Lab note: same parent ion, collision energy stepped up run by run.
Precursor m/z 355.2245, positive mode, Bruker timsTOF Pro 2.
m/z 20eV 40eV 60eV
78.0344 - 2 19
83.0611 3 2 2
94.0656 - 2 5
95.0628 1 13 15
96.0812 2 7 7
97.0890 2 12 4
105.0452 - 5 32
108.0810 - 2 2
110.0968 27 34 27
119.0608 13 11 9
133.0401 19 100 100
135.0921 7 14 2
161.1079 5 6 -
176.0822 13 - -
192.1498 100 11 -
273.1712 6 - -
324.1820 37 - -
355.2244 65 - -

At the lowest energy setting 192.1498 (C11H18N3+) is the base peak; at the highest, 133.0401 (C7H5N2O+) is.
1. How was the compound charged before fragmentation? [M+H]+
2. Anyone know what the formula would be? C19H26N6O
3. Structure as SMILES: CN(CC1CCCN(C)C1c1ccnn1C)C(=O)c1cc(C#N)cn1C
